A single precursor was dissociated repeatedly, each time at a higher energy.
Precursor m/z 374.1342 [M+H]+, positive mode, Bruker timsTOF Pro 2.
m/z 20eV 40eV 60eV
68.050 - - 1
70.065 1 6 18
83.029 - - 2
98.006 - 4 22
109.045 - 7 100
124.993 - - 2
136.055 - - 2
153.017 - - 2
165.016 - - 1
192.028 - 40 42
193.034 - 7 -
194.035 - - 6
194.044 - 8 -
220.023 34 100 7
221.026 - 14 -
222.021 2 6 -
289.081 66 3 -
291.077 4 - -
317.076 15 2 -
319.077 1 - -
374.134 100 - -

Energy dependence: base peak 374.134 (C19H21FN3O2S+) at low CE -> 109.045 (C7H6F+) at high CE.
Which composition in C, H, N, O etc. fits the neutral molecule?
C19H20FN3O2S
Report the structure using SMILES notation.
O=C(NC1CC1)C1CCCN1C(=O)c1cnc(Cc2ccccc2F)s1
